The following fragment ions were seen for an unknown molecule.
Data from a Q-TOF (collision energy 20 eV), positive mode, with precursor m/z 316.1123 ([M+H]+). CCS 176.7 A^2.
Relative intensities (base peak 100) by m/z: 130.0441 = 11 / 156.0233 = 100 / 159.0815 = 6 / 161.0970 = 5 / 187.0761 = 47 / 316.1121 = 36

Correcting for [M+H]+, the parent compound comes out at 316.1123 - 1.0073 = 315.1050 Da.
49 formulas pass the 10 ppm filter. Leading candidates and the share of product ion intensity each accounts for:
C9H17N9S2 +0.6 ppm, 100%
C11H12F3N7O -1.6 ppm, 100%
C16H17N3O2S +2.8 ppm, 100%
Spectrum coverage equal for C16H17N3O2S and C9H17N9S2. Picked C16H17N3O2S, +2.8 ppm, RDBE 10.
Peak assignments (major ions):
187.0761 C12H11O2+, loss of C4H7N3S
161.0970 C11H13O+, loss of C5H5N3OS
159.0815 C11H11O+, loss of C5H7N3OS
156.0233 C5H6N3OS+, loss of C11H12O
130.0441 C4H8N3S+, loss of C12H10O2
For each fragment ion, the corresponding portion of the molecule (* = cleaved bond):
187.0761 *C(=O)Cc1coc2cc(C)cc(C)c12
161.0970 *Cc1coc2cc(C)cc(C)c12
159.0815 *Cc1coc2cc(C)cc(C)c12
156.0233 *C(=O)Nc1nnc(CC)s1
Final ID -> CCc1nnc(NC(=O)Cc2coc3cc(C)cc(C)c23)s1 | C16H17N3O2S
